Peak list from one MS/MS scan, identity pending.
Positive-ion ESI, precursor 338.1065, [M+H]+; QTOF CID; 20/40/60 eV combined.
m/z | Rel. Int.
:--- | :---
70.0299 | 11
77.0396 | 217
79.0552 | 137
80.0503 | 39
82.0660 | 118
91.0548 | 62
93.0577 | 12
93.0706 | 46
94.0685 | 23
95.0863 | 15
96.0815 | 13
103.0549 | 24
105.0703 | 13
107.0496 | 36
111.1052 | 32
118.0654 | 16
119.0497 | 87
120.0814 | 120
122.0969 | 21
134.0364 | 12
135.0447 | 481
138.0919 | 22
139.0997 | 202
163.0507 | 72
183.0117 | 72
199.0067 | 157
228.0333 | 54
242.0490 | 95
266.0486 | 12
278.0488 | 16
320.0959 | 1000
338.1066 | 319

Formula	C16H19NO5S
Smiles	Cc1ccc(S(=O)(=O)N2CC3C4CCC(O4)C3C2)cc1C(=O)O
Name	2-methyl-5-{10-oxa-4-azatricyclo[5.2.1.0,2,6]decane-4-sulfonyl}benzoic acid
